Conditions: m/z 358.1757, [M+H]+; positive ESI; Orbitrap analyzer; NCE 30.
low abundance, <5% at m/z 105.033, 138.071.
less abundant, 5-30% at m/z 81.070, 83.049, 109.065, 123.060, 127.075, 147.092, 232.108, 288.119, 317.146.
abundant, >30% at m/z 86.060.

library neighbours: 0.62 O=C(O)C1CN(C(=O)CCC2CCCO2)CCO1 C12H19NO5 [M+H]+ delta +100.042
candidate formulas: C19H23N3O4 (-1.2 ppm), C10H25FN7O4P (-1.5 ppm), C13H28ClN3O6 (+4.9 ppm); 27 CHNOPSFCl formulas within 5 ppm
formula: C19H23N3O4
smiles: O=C(CCC1CCOC1)N1CCOCC1c1noc(-c2ccccc2)n1
